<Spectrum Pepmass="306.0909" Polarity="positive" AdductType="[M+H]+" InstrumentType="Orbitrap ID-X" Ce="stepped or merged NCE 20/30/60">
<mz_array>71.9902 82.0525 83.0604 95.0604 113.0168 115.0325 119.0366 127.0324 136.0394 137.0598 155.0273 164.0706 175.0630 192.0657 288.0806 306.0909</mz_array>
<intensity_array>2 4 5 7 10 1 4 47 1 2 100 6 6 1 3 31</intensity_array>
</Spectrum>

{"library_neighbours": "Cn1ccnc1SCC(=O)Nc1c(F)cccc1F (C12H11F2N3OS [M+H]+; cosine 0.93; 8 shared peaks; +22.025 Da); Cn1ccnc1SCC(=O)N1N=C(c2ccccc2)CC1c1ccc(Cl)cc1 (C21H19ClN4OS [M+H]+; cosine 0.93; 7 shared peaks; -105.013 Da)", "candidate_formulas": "C12H9F2N7O (-0.1 ppm), C14H15N3O3S (+0.7 ppm), C9H15F4N3O2S (+5.0 ppm); 29 CHNOPSFCl formulas within 5 ppm", "formula": "C14H15N3O3S", "smiles": "Cn1ccnc1SCC(=O)Nc1ccc2c(c1)OCCO2"}
